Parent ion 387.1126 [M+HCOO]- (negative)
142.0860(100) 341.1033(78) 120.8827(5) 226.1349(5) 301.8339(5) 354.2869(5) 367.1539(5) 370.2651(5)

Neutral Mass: 342.1146
Candidate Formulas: C12H19ClN8S (+0.6 ppm), C16H20ClFN2O3 (-0.7 ppm), C11H16FN8O2P (+7.6 ppm), C9H14F4N8O2 (-9.3 ppm); 76 CHNOPSFCl formulas within 10 ppm
Formula: C16H20ClFN2O3
Precursor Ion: C17H21ClFN2O5-
Rdbe: 7
Name: N-[(4-chloro-2-fluorophenyl)methyl]-2-(3-methoxy-2-oxoazepan-1-yl)acetamide
Smiles: COC1CCCCN(CC(=O)NCc2ccc(Cl)cc2F)C1=O
Instrument: Bruker timsTOF Pro 2
Collision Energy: 20 eV
Ccs: 187.5
